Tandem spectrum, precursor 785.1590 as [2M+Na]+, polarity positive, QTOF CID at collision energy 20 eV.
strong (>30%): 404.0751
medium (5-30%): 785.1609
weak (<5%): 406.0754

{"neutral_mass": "381.0846", "formula": "C18H17F2NO4S", "precursor_ion": "C36H34F4N2NaO8S2+"}
